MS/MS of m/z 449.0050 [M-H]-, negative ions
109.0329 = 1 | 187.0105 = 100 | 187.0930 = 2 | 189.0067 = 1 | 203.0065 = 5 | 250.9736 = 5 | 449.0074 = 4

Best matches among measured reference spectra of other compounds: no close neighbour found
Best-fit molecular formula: C16H16ClFN2O6S2
SMILES: CS(=O)(=O)Nc1ccc(S(=O)(=O)Nc2cc3c(cc2Cl)OCCCO3)c(F)c1
MS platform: Bruker timsTOF Pro 2
CE: 40 eV
Collision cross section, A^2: 183.1
